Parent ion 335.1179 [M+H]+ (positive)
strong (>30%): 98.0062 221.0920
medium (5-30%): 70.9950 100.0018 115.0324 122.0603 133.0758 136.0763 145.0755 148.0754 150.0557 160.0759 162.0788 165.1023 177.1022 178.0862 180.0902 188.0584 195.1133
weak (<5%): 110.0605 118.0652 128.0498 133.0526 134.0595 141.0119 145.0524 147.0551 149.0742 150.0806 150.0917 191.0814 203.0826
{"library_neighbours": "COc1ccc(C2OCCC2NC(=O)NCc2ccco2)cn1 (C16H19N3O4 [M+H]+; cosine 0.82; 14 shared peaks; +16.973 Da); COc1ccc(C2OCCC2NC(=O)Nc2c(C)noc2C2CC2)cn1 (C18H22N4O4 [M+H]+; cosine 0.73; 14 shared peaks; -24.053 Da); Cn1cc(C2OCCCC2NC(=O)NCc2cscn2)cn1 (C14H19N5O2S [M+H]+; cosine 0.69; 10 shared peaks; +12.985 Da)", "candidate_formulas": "C15H18N4O3S (+2.0 ppm), C21H19O2P (-4.9 ppm), C15H18F4N2S (-6.2 ppm); 77 CHNOPSFCl formulas within 10 ppm", "formula": "C15H18N4O3S", "smiles": "COc1ccc(C2OCCC2NC(=O)NCc2cscn2)cn1", "instrument": "Bruker timsTOF Pro 2", "collision_energy": "40 eV", "ccs": "172.1"}
